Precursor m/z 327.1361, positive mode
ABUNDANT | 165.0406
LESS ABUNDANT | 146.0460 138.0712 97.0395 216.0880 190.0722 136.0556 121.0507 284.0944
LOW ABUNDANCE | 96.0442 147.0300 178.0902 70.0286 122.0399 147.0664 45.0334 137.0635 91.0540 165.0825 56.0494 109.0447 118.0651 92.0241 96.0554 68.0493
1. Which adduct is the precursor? [M+H]+
2. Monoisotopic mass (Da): 326.1291
3. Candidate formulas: C16H15FN6O (-1.0 ppm), C13H24FO6P (-1.9 ppm), C13H16F2N6O2 (-4.5 ppm); 26 CHNOPSFCl formulas within 5 ppm
4. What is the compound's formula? C16H15FN6O
5. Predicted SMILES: C(=O)(c1nc2ncccn2n1)N1CCN(c2ccc(F)cc2)CC1
6. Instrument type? Orbitrap ID-X
7. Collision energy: NCE 60
